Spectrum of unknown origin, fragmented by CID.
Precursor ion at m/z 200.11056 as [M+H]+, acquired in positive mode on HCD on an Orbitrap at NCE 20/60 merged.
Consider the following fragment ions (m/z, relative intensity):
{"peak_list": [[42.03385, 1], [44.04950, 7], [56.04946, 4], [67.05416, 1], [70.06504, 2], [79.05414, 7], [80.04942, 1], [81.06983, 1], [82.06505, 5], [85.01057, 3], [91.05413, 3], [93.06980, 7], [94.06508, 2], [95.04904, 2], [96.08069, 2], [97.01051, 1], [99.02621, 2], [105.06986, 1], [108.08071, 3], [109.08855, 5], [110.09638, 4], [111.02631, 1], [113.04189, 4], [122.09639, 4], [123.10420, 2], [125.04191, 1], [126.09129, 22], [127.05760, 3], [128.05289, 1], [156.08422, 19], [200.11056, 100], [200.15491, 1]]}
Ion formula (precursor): C10H18NOS+. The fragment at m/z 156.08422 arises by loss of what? C2H4O. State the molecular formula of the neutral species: C10H17NOS. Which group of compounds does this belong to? Azaspirodecane derivatives. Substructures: tertiary amine; thioether; piperidine. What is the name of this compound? Cevimeline. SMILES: CC1OC2(CS1)CN1CCC2CC1.
